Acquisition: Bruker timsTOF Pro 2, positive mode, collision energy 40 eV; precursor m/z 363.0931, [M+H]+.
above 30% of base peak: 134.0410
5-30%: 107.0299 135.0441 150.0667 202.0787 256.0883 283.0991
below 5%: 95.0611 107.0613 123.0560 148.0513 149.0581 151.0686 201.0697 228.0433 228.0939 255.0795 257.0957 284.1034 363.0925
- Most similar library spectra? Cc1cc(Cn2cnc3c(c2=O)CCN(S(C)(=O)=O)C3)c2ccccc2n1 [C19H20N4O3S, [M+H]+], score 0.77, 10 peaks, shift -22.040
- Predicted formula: C16H15FN4O3S
- Propose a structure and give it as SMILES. CS(=O)(=O)N1CCc2c(ncn(Cc3cc(F)ccc3C#N)c2=O)C1
